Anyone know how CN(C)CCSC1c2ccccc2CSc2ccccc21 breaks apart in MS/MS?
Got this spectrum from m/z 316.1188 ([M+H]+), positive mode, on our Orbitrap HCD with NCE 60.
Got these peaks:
> 178.078 100 C14H10+
> 211.058 20 C14H11S+
> 179.085 12 C14H11+
> 167.086 2 C13H11+
